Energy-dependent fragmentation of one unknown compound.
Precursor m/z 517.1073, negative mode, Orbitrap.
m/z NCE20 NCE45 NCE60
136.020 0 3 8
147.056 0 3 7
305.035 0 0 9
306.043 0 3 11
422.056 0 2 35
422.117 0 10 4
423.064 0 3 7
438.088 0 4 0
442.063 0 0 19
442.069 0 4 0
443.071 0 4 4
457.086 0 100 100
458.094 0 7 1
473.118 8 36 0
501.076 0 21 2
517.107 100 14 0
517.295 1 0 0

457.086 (C25H15ClFN4O2-) becomes the base peak at high energy, while 517.107 (C27H19ClFN4O4-) holds that role at low energy.
Adduct	[M-H]-
Formula	C27H20ClFN4O4
Class	Benzazepines
Smiles	COc1cc(Nc2ncc3c(n2)-c2ccc(Cl)cc2C(c2c(F)cccc2OC)=NC3)ccc1C(=O)O
Name	Alisertib
